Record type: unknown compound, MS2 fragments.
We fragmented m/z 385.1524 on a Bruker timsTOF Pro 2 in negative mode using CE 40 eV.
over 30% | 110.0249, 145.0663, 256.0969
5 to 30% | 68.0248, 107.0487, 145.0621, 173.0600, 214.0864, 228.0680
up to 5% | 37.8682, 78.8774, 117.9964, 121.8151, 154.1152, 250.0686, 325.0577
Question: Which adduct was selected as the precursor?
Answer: [M+HCOO]-
Question: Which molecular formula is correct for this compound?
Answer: C18H20N4O3
Question: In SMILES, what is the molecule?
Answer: Cc1c(C(=O)N2CCC(O)(Cn3ccnn3)C2)oc2c(C)cccc12
Question: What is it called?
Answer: 1-(3,7-dimethyl-1-benzofuran-2-carbonyl)-3-[(1H-1,2,3-triazol-1-yl)methyl]pyrrolidin-3-ol
